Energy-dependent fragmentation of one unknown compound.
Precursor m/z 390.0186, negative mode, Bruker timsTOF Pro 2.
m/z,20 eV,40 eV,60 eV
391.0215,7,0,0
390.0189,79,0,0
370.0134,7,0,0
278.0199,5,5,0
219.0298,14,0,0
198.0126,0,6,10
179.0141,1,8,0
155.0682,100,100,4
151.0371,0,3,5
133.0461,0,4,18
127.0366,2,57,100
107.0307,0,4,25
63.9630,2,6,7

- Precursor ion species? [M-H]-
- Identify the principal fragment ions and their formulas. 219.0298 C9H9F2O2S-; 198.0126 C9H6ClFNO-; 127.0366 C7H5F2-; 107.0307 C7H4F-
- Neutral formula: C16H13ClF3NO3S
- Annotation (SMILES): CC(C(=O)Nc1ccc(Cl)cc1F)S(=O)(=O)Cc1ccc(F)c(F)c1
- Proposed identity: N-(4-chloro-2-fluorophenyl)-2-[(3,4-difluorophenyl)methanesulfonyl]propanamide
